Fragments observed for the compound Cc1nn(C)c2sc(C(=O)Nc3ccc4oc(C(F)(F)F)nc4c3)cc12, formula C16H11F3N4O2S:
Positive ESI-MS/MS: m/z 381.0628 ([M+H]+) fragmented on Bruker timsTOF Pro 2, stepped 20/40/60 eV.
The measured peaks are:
**Dominant** 381.064
**Intermediate** 112.022,135.014,136.021,151.033,153.048,179.028,201.028
**Minor** 110.007,119.061,120.068,124.022
